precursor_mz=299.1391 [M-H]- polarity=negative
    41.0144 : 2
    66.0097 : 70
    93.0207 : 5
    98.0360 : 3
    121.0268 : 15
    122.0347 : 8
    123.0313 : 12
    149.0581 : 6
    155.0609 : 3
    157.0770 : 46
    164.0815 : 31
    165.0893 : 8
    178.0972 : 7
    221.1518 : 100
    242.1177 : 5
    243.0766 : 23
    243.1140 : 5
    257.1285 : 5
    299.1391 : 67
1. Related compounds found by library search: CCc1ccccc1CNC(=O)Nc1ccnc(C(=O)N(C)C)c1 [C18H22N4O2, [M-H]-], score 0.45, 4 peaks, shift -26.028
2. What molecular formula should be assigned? C12H21ClN6O
3. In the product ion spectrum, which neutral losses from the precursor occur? C4H8 (butene) to 243.0766
4. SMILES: CCCCN(NC(C)=O)c1nc(Cl)nc(NC(C)C)n1
5. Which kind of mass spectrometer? Orbitrap ID-X, MSn scans merged into one pseudo-MS2
6. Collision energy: merged NCE 20/30/40/60
